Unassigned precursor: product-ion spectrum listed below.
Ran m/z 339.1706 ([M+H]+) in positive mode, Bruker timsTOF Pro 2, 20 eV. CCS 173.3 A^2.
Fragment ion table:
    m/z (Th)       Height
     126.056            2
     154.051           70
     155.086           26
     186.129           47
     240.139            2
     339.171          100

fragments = 186.129 C13H16N+, 155.086 C12H11+, 154.051 C7H8NO3+
formula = C20H22N2O3
smiles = CN(CCc1cccc2ccccc12)C(=O)CCN1C(=O)CCC1=O
